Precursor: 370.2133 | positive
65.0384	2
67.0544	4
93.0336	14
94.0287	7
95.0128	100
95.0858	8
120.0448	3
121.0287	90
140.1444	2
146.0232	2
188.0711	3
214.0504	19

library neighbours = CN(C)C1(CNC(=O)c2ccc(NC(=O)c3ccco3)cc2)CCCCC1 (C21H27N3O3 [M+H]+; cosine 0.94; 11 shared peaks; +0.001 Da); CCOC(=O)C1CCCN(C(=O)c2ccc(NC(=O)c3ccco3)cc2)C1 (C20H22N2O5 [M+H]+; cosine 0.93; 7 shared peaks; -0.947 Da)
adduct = [M+H]+
formula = C21H27N3O3
groups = amide; tertiary amine; benzene ring; furan
smiles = CN(C)CC1(CNC(=O)c2ccc(NC(=O)c3ccco3)cc2)CCCC1
instrument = Bruker timsTOF Pro 2
collision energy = 60 eV
ccs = 199.6
